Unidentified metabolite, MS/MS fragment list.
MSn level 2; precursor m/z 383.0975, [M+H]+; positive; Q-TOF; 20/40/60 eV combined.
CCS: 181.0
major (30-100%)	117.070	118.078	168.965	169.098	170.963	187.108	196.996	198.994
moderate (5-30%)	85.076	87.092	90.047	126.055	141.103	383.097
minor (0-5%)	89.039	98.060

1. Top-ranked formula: C17H23BrN2O3
2. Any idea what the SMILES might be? CCC(c1ccc(Br)cc1)N1CCN(C(=O)CCC(=O)O)CC1
